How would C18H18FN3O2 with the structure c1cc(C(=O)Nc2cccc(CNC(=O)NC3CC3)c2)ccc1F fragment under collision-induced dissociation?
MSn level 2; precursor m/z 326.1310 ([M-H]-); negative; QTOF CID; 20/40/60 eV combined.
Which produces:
Strong (over 30%) | 243.0945, 326.1315
Medium (5 to 30%) | 95.0310, 118.0299, 269.0732
Weak (up to 5%) | 227.0744, 241.0778
CCS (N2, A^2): 180.1
